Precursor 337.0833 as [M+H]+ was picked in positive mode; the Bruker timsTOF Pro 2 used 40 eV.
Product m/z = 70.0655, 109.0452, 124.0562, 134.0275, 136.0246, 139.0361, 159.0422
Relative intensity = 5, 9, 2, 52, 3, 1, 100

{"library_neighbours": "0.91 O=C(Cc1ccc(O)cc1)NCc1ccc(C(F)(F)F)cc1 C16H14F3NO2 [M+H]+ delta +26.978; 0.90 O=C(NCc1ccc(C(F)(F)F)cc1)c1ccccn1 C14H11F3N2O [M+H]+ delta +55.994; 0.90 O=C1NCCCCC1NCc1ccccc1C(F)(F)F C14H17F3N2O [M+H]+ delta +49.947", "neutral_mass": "336.0755", "formula": "C13H15F3N2O3S", "groups": "amide; sulfonamide; benzene ring; trifluoromethyl", "smiles": "FC(F)(F)c1ccc(CNC(=O)CN2CCCS2(=O)=O)cc1"}
